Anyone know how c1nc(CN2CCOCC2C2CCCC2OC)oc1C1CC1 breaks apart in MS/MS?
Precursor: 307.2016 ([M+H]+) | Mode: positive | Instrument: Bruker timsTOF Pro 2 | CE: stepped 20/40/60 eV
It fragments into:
x <- c(67.055, 70.066, 72.081, 100.076, 122.060, 198.149, 207.113, 275.176, 307.202)
y <- c(5, 6, 3, 100, 53, 2, 33, 9, 50)
